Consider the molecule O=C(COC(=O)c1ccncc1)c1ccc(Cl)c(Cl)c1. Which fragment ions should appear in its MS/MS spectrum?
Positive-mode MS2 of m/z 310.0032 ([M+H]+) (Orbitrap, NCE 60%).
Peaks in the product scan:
strong (>30%): 124.0392 [C6H6NO2+] 158.9764 [C7H5Cl2+]
medium (5-30%): 79.0414 [C5H5N+] 96.0442 [C5H6NO+] 80.0492 [C5H6N+]
weak (<5%): 111.0313 122.9995 [C7H4Cl+]
